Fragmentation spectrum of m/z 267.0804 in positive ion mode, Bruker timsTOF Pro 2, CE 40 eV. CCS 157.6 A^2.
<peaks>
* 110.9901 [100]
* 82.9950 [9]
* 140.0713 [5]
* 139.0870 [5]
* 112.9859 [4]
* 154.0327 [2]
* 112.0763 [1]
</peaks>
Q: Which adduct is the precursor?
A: [M+H]+
Q: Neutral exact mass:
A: 266.0725
Q: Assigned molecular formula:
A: C12H14N2O3S
Q: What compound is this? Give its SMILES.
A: O=C(NCCN1C(=O)CCCC1=O)c1ccsc1
